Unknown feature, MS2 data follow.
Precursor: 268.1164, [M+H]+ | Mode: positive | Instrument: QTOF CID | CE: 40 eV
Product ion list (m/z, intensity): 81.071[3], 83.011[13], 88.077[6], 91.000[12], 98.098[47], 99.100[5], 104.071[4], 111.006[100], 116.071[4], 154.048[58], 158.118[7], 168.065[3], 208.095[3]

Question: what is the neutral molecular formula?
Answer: C11H16F3NO3
Question: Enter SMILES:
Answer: FC(F)(F)CC(=O)N(C1CCC1)C(C)C(=O)OC
Question: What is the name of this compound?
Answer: methyl 2-(N-cyclobutyl-3,3,3-trifluoropropanamido)propanoate
